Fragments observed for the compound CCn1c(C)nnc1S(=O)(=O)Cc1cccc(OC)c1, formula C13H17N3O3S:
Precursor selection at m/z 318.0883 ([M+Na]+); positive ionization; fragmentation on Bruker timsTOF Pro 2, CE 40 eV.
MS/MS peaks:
tall (> 30 %) at m/z 121.0655.
medium (5–30 %) at m/z 91.0544, 109.0273, 77.0391.
short (≤ 5 %) at m/z 100.0765, 98.0988, 78.0466, 122.0645, 106.0458, 174.9831, 108.0679, 106.0408, 93.0701, 84.0817.
CCS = 167.6
